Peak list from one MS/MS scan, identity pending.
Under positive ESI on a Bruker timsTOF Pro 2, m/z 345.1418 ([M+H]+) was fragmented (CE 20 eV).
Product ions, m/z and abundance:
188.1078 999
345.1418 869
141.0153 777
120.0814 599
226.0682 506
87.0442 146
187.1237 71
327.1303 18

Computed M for [M+H]+: 345.1418 - 1.0073 = 344.1345
Accurate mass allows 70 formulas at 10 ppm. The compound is C19H18F2N2O2 (+2.6 ppm, 11 rings plus double bonds).
With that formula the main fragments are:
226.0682 C11H10F2NO2+, loss of C8H9N
141.0153 C7H3F2O+, loss of C12H16N2O
The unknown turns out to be N-[4-(2,3-dihydro-1H-isoindol-2-yl)-4-oxobutyl]-2,6-difluorobenzamide; its formula is C19H18F2N2O2 and its SMILES is c1(F)cccc(F)c1C(=O)NCCCC(=O)N1Cc2ccccc2C1.
